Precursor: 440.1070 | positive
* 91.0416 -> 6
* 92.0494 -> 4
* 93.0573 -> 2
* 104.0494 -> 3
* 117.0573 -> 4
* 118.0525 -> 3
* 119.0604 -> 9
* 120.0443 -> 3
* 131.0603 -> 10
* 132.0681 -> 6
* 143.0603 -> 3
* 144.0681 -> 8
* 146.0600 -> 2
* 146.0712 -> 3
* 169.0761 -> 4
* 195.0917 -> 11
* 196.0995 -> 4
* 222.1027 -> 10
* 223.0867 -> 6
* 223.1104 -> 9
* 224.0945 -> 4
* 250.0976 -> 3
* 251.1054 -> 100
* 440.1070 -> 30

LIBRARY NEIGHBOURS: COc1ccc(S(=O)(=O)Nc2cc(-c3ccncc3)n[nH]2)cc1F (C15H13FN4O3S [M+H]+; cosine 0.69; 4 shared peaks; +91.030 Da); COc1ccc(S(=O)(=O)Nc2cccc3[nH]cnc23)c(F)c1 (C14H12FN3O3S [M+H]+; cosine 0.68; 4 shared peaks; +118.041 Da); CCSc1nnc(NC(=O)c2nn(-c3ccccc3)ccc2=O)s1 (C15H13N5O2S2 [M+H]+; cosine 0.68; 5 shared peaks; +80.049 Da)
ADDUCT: [M+H]+
FORMULA: C22H18FN3O4S
FRAGMENTS: 222.1027 C14H12N3+; 195.0917 C13H11N2+; 132.0681 C8H8N2+; 131.0603 C8H7N2+; 119.0604 C7H7N2+
SMILES: c12ccccc1nc(C)n(-c1ccc(NS(=O)(=O)c3ccc(OC)c(F)c3)cc1)c2=O
INSTRUMENT: Orbitrap ID-X, MSn scans merged into one pseudo-MS2
COLLISION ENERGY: NCE 20/40/45/60 merged
